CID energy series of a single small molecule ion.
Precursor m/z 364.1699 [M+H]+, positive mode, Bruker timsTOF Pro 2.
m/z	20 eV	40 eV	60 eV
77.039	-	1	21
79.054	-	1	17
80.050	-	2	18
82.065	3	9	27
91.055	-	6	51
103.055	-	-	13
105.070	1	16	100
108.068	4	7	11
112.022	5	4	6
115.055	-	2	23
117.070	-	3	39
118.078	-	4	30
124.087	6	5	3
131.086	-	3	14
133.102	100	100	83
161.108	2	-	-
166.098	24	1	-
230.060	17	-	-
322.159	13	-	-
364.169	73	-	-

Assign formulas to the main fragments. 322.159 C16H24N3O2S+; 230.060 C8H12N3O3S+; 166.098 C8H12N3O+; 133.102 C10H13+; 131.086 C10H11+; 118.078 C9H10+; 117.070 C9H9+; 115.055 C9H7+
Determine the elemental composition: C18H25N3O3S
Proposed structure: n1c(C2CCN(S(=O)(=O)c3c(C)c(C)cc(C)c3C)CC2)noc1C
